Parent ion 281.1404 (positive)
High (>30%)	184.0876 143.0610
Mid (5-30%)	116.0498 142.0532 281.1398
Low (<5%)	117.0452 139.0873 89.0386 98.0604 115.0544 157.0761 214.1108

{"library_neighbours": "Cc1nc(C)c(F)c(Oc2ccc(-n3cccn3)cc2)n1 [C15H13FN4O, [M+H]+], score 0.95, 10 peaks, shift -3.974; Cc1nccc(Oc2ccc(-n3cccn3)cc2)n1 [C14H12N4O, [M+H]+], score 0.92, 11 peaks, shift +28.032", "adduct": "[M+H]+", "neutral_mass": "280.1324", "candidate_formulas": "C16H16N4O (+2.5 ppm), C14H21N2O2P (-3.4 ppm), C15H21ClN2O (-4.0 ppm), C16H24S2 (+4.2 ppm), C15H20O5 (+7.3 ppm); 20 CHNOPSFCl formulas within 10 ppm", "formula": "C16H16N4O", "fragments": "143.0610 C9H7N2+; 142.0532 C9H6N2+; 139.0873 C7H11N2O+; 117.0452 C7H5N2+", "smiles": "CCc1cc(Oc2ccc(-n3cccn3)cc2)nc(C)n1", "instrument": "Bruker timsTOF Pro 2", "collision_energy": "40 eV", "ccs": "172.6"}
